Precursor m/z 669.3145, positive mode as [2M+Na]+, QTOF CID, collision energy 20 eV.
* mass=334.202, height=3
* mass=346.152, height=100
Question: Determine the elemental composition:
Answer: C19H21N3O2
Question: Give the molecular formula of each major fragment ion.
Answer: 346.152 C19H21N3NaO2+
Question: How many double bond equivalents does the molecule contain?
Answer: 11
